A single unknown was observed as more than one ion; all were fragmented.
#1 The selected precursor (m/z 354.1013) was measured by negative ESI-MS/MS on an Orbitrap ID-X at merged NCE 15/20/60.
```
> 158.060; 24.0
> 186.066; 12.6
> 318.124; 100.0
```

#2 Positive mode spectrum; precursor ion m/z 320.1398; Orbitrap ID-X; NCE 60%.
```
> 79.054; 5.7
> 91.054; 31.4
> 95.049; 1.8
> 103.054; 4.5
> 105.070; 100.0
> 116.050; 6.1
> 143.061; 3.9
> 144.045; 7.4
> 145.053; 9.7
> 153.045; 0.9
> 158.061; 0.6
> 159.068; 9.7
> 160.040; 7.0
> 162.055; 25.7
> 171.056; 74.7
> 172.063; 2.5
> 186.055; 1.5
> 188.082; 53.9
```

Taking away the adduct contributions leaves 319.1319 from 354.1013 as [M+Cl]-; 319.1325 from 320.1398 as [M+H]+.
{"formula": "C19H17N3O2", "fragments": "from the [M+H]+ precursor, 188.082 C10H10N3O+; 171.056 C10H7N2O+; 159.068 C10H9NO+; 105.070 C8H9+; 91.054 C7H7+", "smiles": "O=C(CCc1ccccc1)NN=Cc1ccc2cccc(O)c2n1", "name": "N'-((8-Hydroxy-2-quinolinyl)methylene)-3-phenylpropanohydrazide"}
